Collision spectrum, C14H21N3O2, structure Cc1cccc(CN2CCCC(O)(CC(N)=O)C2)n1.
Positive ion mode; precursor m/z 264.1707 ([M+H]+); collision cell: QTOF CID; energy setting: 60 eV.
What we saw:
strong (>30%): 77.0388 [C6H5+] 79.0544 [C6H7+] 94.0654 [C6H8N+] 96.0810 [C6H10N+] 106.0655 [C7H8N+] 107.0729 [C7H9N+]
medium (5-30%): 80.0497 [C5H6N+] 81.0568 [C5H7N+] 81.0699 [C6H9+] 82.0653 [C5H8N+] 92.0501 [C6H6N+] 112.0760 [C6H10NO+]
